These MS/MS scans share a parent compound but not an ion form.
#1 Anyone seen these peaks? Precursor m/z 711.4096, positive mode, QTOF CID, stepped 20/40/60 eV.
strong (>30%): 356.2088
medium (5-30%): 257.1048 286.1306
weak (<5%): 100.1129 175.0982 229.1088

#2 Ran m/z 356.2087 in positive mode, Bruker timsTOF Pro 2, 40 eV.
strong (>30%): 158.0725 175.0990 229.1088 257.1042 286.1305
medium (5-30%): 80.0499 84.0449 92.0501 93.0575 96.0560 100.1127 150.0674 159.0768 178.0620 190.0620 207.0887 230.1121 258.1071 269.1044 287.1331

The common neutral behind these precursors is 355.2012 from 711.4096 as [2M+H]+; 355.2014 from 356.2087 as [M+H]+.
1. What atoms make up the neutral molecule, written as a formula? C19H25N5O2
2. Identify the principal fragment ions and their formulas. from the [2M+H]+ precursor, 356.2088 C19H26N5O2+; 286.1306 C14H16N5O2+; 257.1048 C13H13N4O2+
3. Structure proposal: CCC(CC)N1CC(C(=O)Nc2cnn(Cc3ccncc3)c2)CC1=O
4. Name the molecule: 5-oxo-1-(pentan-3-yl)-N-{1-[(pyridin-4-yl)methyl]-1H-pyrazol-4-yl}pyrrolidine-3-carboxamide
